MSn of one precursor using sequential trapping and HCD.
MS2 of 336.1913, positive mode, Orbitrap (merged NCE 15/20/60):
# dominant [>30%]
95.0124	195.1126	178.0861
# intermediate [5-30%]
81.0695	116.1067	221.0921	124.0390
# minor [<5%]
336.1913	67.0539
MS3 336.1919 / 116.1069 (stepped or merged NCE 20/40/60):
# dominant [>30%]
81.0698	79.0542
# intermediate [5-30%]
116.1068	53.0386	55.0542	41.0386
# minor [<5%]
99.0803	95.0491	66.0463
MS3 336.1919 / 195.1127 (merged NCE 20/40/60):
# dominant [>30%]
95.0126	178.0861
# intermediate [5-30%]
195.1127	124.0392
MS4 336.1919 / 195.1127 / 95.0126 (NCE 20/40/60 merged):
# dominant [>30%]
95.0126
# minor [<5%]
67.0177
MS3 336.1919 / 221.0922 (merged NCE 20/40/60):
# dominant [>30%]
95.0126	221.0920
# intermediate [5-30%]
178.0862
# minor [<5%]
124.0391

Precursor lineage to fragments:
C17H26N3O4+, minus C11H12N2O3 gives C6H14NO+
C17H26N3O4+, minus C7H11NO2 gives C10H15N2O2+, minus C5H12N2 gives C5H3O2+
C17H26N3O4+, minus C6H13NO gives C11H13N2O3+
Q: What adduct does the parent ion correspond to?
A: [M+H]+
Q: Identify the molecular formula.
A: C17H25N3O4
Q: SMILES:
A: O=C(NC1CCC(O)CC1)NC1CCN(C(=O)c2ccco2)CC1
